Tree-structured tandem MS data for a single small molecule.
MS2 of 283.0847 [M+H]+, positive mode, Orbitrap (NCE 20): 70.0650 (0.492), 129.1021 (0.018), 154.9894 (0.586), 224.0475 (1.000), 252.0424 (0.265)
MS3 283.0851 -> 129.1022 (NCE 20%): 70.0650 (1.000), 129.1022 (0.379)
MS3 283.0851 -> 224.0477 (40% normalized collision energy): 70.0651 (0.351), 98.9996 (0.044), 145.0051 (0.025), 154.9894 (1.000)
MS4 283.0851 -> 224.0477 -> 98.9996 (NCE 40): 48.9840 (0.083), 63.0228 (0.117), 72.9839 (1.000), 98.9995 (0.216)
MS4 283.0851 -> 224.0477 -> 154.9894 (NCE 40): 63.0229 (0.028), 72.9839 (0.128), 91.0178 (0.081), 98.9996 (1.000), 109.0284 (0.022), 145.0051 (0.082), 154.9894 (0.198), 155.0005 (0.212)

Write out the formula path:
C13H16ClN2O3+ -(C7H3ClO2)-> C6H13N2O+
C13H16ClN2O3+ -(C2H5NO)-> C11H11ClNO2+ -(C6H7NO2)-> C5H4Cl+
C13H16ClN2O3+ -(C2H5NO)-> C11H11ClNO2+ -(C4H7N)-> C7H4ClO2+
1. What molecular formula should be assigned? C13H15ClN2O3
2. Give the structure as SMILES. N(C)C(=O)C1CCCN1C(=O)c1ccc(O)c(Cl)c1
